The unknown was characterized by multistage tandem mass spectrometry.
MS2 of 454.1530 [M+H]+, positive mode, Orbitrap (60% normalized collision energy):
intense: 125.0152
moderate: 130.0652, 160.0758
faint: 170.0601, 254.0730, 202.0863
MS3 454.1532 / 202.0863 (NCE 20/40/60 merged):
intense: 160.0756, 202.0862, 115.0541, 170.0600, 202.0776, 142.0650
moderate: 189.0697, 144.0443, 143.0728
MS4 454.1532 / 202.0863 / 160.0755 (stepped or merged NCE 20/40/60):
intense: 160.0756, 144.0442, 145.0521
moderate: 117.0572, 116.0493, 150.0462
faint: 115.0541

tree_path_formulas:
C24H25ClN3O4+, minus C12H13ClN2O2 gives C12H12NO2+, minus C2H2O gives C10H10NO+
Question: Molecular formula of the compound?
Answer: C24H24ClN3O4
Question: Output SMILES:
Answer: COC(=O)C(Cc1c[nH]c2ccccc12)NC(=O)C1CC(=O)N(Cc2ccc(Cl)cc2)C1
